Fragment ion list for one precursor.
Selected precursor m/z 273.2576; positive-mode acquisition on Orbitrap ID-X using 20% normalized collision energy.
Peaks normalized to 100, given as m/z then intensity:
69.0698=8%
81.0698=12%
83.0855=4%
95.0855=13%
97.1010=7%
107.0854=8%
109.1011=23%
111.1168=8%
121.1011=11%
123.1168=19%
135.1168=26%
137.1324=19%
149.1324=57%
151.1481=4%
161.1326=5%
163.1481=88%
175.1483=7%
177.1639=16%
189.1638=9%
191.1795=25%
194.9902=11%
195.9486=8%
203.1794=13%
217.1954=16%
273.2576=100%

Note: [M+H-2H2O]+ assumed; M = 273.2576 + 35.0139 = 308.2715 Da.
The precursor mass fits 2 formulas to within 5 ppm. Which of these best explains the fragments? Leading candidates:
C20H36O2 -0.3 ppm, 95%
In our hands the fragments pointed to C20H36O2: -0.3 ppm, RDBE 3.
Top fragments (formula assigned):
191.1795 C14H23+, loss of C6H10
163.1481 C12H19+, loss of C8H14
149.1324 C11H17+, loss of C9H16
135.1168 C10H15+, loss of C10H18
109.1011 C8H13+, loss of C12H20
Here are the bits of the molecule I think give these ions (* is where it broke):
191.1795 *C1C(*)(C)CCC2C(C)(C)CCCC12C
149.1324 *CCC1C(*)(C)CCCC1(C)C
135.1168 *CC1C(*)(C)CCCC1(C)C
Has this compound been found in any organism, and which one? Salvia sclarea, Cistus creticus, Jungermannia infusca, Vitex agnus-castus, among others
Solution: Sclareol (C20H36O2), SMILES C=CC(C)(O)CCC1C(C)(O)CCC2C(C)(C)CCCC21C.
